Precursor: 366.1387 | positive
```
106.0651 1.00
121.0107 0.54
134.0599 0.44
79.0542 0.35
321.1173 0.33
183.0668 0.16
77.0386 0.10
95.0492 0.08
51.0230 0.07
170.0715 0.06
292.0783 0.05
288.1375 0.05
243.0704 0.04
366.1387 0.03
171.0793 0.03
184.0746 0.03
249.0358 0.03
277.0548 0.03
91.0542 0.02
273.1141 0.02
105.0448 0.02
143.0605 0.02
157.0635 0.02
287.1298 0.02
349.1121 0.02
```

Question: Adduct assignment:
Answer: [M+H]+
Question: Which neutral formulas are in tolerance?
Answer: C19H19N5OS (+1.1 ppm), C16H20FN5O2S (-2.1 ppm), C10H26Cl2FN7S (-4.7 ppm); 43 CHNOPSFCl formulas within 5 ppm
Question: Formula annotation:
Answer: C19H19N5OS
Question: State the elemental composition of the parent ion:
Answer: C19H20N5OS+
Question: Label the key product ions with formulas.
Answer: 321.1173 C18H17N4S+, 134.0599 C8H8NO+, 121.0107 C7H5S+, 106.0651 C7H8N+, 79.0542 C6H7+
Question: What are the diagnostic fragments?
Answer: 91.0542 = benzyl/tropylium; 77.0386 = phenyl
Question: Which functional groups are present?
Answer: amide; nitrile; thioether; benzene ring; pyridine
Question: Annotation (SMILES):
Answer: CCc1c(C#N)c(SC(C(N)=O)c2ccccc2)nc(N(C)C)c1C#N
Question: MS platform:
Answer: Orbitrap ID-X, MSn scans merged into one pseudo-MS2
Question: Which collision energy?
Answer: merged NCE 20/30/40/60
